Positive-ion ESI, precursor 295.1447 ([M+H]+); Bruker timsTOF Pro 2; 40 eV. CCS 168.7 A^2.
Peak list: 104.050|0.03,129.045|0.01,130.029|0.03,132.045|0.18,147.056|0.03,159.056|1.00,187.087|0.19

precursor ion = C18H19N2O2+
formula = C18H18N2O2
groups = benzene ring
smiles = Cc1cccc(OCCCn2ncc3ccccc3c2=O)c1
